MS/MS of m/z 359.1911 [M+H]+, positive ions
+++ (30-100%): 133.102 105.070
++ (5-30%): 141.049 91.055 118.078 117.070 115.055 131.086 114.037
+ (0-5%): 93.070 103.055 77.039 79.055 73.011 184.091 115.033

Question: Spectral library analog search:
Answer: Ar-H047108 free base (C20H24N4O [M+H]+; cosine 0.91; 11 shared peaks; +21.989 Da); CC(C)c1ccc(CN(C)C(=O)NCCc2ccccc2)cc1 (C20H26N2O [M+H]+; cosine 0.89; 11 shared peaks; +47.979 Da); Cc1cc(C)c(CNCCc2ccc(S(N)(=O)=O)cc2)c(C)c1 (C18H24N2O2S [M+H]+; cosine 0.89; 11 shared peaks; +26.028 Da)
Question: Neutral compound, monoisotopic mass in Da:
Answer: 358.1827
Question: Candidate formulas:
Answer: C19H26N4OS (+3.0 ppm), C14H32FN2O3PS (-4.8 ppm), C12H27FN4O7 (-7.1 ppm); 55 CHNOPSFCl formulas within 10 ppm
Question: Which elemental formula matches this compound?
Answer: C19H26N4OS
Question: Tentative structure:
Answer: Cc1cc(C)c(CNC(=O)N2CCN(c3nc(C)cs3)CC2)c(C)c1
Question: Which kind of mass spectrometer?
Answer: Bruker timsTOF Pro 2
Question: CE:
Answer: 60 eV
Question: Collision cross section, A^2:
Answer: 180.1
